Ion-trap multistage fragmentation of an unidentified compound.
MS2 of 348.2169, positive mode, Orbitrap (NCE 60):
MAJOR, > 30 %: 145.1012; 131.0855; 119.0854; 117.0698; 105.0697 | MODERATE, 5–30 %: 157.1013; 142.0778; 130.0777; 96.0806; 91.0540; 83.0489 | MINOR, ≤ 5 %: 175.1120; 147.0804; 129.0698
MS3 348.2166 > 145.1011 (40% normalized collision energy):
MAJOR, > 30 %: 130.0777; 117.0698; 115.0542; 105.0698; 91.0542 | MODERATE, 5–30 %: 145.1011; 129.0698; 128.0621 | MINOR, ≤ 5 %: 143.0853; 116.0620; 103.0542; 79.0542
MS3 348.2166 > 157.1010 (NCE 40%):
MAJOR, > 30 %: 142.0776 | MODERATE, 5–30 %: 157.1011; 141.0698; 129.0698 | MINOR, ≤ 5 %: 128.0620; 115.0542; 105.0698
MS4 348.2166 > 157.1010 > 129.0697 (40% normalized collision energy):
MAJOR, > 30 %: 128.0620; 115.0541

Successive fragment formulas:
C20H30NO4+ -(C9H17NO4)-> C11H13+
C20H30NO4+ -(C8H17NO4)-> C12H13+ -(C2H4)-> C10H9+
Q: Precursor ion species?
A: [M+H]+
Q: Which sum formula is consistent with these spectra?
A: C20H29NO4
Q: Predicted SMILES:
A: COCC1(O)CCN(C(=O)C2(c3ccc(C)cc3)CCOCC2)CC1
